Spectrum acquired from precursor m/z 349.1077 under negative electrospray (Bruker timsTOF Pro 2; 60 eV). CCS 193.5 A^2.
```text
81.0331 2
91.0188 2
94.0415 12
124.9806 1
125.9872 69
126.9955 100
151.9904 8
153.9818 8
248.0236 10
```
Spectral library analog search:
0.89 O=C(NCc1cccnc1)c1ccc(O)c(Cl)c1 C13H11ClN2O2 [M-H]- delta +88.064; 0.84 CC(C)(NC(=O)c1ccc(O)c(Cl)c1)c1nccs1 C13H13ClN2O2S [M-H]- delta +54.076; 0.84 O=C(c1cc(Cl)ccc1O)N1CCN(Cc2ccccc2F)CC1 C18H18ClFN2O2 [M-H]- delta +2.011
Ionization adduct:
[M-H]-
Which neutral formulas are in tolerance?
C16H19ClN4O3 (+1.2 ppm), C12H15ClN10O (+8.8 ppm), C15H24FO4PS (+9.4 ppm); 99 CHNOPSFCl formulas within 10 ppm
Predicted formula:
C16H19ClN4O3
Seeing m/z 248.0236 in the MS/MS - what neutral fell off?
C5H11NO
Report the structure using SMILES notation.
O=C(Nc1cnn(CCN2CCOCC2)c1)c1ccc(O)c(Cl)c1
